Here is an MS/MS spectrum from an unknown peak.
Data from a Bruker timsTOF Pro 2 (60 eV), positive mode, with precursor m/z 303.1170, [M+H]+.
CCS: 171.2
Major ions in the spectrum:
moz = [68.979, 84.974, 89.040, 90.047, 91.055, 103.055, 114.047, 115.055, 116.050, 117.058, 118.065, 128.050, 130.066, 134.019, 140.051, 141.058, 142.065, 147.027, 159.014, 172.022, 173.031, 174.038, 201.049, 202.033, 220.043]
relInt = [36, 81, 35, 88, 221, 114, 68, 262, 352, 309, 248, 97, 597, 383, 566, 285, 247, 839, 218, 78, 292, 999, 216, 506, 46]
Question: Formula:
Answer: C16H18N2O2S
Question: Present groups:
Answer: amide, benzene ring, thiazole
Question: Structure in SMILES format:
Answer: Cc1ccccc1-c1nc(C(=O)NC2(C)CCOC2)cs1
